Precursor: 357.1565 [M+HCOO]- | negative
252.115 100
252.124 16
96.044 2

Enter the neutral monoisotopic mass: 312.1586
State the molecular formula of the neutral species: C17H20N4O2
Write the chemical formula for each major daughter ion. 252.115 C15H14N3O-
Equivalents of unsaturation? 10
Candidate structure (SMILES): c1(-c2cnc(N3CCCC(O)(CC(N)=O)C3)cn2)ccccc1
Instrument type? Bruker timsTOF Pro 2
Collision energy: 20 eV
CCS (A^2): 189.8
